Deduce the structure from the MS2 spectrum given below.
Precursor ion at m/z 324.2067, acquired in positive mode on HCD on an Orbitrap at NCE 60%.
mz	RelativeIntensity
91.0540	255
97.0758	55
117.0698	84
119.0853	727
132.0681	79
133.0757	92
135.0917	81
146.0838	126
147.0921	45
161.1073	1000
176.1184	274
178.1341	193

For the [M+H]+ case the neutral comes to 324.2067 - 1.0073 = 323.1994 Da.
7 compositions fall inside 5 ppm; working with C20H25N3O (-1.0 ppm; RDBE 10).
Interpretation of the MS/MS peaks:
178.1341 C10H16N3+, loss of C10H10O
176.1184 C10H14N3+, loss of C10H12O
161.1073 C10H13N2+, loss of C10H13NO
146.0838 C9H10N2+, loss of C11H16NO
133.0757 C8H9N2+, loss of C12H17NO
119.0853 C9H11+, loss of C11H15N3O
91.0540 C7H7+, loss of C13H19N3O; benzyl/tropylium
All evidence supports C20H25N3O with the connectivity c1cc(CC)ccc1CC(=O)N1CCC(c2nccc(C)n2)CC1.
